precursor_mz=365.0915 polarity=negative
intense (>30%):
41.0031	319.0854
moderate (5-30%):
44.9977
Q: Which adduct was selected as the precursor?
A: [M+HCOO]-
Q: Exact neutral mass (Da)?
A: 320.0928
Q: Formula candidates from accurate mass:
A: C9H16F4N4O2S (+0.9 ppm), C16H17ClN2O3 (+1.6 ppm), C10H21FO8S (-2.6 ppm), C15H22Cl2O3 (-4.1 ppm), C12H21ClF3O2P (+4.1 ppm); 35 CHNOPSFCl formulas within 5 ppm
Q: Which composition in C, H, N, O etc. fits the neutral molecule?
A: C16H17ClN2O3
Q: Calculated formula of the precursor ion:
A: C17H18ClN2O5-
Q: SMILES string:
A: CC1(NC(=O)c2cc(-c3cccc(Cl)c3)no2)CCOCC1
Q: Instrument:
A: Orbitrap ID-X, MSn scans merged into one pseudo-MS2
Q: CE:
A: stepped or merged NCE 15/20/40/60
